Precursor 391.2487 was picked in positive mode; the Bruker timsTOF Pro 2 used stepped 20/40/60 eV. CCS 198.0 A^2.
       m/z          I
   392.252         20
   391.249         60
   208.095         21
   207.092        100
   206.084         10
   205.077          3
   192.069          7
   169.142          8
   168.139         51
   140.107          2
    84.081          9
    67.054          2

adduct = [M+H]+
candidate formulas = C24H30N4O (-1.4 ppm), C13H32F2N6O5 (+3.1 ppm), C23H35ClN2O (-6.1 ppm), C11H32F2N10OS (-9.0 ppm); 41 CHNOPSFCl formulas within 10 ppm
formula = C24H30N4O
fragments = 207.092 C14H11N2+; 206.084 C14H10N2+; 168.139 C10H18NO+
name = 2-[4-({[4-(1H-1,3-benzodiazol-1-yl)phenyl]methyl}amino)piperidin-1-yl]cyclopentan-1-ol
smiles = OC1CCCC1N1CCC(NCc2ccc(-n3cnc4ccccc43)cc2)CC1
